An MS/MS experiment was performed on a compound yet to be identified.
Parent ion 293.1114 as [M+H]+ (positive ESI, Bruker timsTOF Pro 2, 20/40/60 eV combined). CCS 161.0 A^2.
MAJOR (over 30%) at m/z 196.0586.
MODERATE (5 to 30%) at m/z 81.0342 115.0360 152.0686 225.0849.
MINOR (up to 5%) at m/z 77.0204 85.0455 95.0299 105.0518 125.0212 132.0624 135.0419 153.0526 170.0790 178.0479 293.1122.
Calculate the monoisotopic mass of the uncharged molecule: 292.1035. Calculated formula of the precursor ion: C12H16F3N2O3+. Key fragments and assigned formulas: 196.0586 C7H9F3NO2+, 152.0686 C6H9F3N+, 115.0360 C3H6F3O+. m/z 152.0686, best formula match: C6H9F3N+. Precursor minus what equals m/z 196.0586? C5H7NO. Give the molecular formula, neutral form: C12H15F3N2O3. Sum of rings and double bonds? 5. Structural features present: alcohol, urea, piperidine, furan, trifluoromethyl. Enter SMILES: O=C(NCc1ccco1)N1CCC(O)(C(F)(F)F)CC1. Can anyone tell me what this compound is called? N-[(furan-2-yl)methyl]-4-hydroxy-4-(trifluoromethyl)piperidine-1-carboxamide.
